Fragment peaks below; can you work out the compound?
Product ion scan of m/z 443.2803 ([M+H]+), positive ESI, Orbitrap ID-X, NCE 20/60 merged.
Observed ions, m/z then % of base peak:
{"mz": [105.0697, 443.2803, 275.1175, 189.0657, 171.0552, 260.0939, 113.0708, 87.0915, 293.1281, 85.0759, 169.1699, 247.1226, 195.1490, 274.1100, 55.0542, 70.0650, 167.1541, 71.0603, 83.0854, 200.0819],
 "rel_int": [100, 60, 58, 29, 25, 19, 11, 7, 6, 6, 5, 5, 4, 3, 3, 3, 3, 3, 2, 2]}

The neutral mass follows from [M+H]+ as 443.2803 - 1.0073 = 442.2730 Da.
5 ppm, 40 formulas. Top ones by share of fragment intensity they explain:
C28H34N4O -0.5 ppm, 88%
C20H36ClFN8 -1.2 ppm, 80%
C25H35FN4O2 -3.1 ppm, 69%
C26H39N2O2P -4.3 ppm, 68%
Only C28H34N4O explains m/z 113.0708, assigning it to C5H9N2O+; C20H36ClFN8 does not.
Consensus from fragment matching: C28H34N4O (-0.5 ppm error, RDBE 14).
Explained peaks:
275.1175 C18H15N2O+, loss of C10H20N2
260.0939 C17H12N2O+, loss of C11H23N2
247.1226 C17H15N2+, loss of C11H20N2O
171.0552 C10H7N2O+, loss of C18H28N2
169.1699 C10H21N2+, loss of C18H14N2O
113.0708 C5H9N2O+, loss of C23H26N2
105.0697 C8H9+, loss of C20H26N4O
87.0915 C4H11N2+, loss of C24H24N2O
85.0759 C4H9N2+, loss of C24H26N2O
Possible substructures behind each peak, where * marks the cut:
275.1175 *C(=O)c1cc(-c2ccncc2)cn1Cc1ccc(C)cc1
260.0939 *C(=O)c1cc(-c2ccncc2)cn1Cc1ccc(*)cc1
247.1226 *c1cc(-c2ccncc2)cn1Cc1ccc(C)cc1
171.0552 *C(=O)c1cc(-c2ccncc2)cn1*
Our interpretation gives 1-CYCLOHEXYL-4-{1-[(4-METHYLPHENYL)METHYL]-4-(PYRIDIN-4-YL)-1H-PYRROLE-2-CARBONYL}PIPERAZINE (C28H34N4O): Cc1ccc(Cn2cc(-c3ccncc3)cc2C(=O)N2CCN(C3CCCCC3)CC2)cc1
